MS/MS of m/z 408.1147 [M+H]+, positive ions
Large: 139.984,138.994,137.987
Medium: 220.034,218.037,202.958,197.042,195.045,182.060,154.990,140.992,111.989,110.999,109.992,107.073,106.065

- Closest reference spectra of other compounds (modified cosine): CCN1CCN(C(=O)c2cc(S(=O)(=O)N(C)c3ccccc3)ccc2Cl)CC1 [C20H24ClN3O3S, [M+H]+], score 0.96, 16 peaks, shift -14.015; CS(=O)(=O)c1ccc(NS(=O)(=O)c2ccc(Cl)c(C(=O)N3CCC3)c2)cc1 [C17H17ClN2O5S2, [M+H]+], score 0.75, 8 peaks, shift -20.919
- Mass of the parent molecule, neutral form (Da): 407.1070
- Write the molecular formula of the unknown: C19H22ClN3O3S
- Double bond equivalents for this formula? 10
- Contained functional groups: amide, tertiary amine, aniline nitrogen, sulfonamide, benzene ring, piperazine, aryl chloride
- Compound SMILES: CN1CCN(C(=O)c2cc(S(=O)(=O)N(C)c3ccccc3)ccc2Cl)CC1
- MS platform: Bruker timsTOF Pro 2
- Energy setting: 60 eV
- CCS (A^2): 199.6
